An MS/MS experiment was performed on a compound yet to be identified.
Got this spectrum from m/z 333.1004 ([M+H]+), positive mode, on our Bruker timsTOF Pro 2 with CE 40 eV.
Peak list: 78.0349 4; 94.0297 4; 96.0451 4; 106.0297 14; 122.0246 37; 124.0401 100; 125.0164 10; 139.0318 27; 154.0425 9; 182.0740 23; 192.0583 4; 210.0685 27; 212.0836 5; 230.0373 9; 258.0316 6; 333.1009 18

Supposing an [M+H]+ ion, M works out to 333.1004 - 1.0073 = 332.0931 Da.
Accurate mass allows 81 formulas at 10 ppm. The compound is C17H17ClN2O3 (+1.1 ppm, 10 rings plus double bonds).
Fragment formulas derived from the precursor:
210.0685 C11H13ClNO+, loss of C6H5NO2
182.0740 C10H13ClN+, loss of C7H5NO3
139.0318 C8H8Cl+, loss of C9H10N2O3
125.0164 C7H6Cl+, loss of C10H12N2O3; chlorobenzyl
124.0401 C6H6NO2+, loss of C11H12ClNO
122.0246 C6H4NO2+, loss of C11H14ClNO
106.0297 C6H4NO+, loss of C11H14ClNO2
Here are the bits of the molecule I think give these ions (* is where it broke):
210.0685 *N1CC(c2ccccc2Cl)OCC1C
139.0318 *CC(*)c1ccccc1Cl
125.0164 *C(*)c1ccccc1Cl
124.0401 *C(=O)c1ccc(O)nc1
It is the C17H17ClN2O3 compound drawn as c1ccc(Cl)c(C2CN(C(=O)c3ccc(O)nc3)C(C)CO2)c1.
